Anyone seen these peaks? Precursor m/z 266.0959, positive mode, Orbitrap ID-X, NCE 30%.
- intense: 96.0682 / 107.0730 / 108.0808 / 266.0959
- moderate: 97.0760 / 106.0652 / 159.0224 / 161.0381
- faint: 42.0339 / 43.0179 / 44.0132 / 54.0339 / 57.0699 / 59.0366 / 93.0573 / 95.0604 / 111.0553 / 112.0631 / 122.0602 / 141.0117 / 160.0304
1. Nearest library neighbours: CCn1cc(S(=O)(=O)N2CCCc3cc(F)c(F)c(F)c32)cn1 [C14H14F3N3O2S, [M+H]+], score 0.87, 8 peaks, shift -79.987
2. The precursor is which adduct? [M+H]+
3. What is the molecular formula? C12H15N3O2S
4. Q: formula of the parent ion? C12H16N3O2S+
5. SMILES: c1cccc(N(C)S(=O)(=O)c2c(C)n[nH]c2C)c1
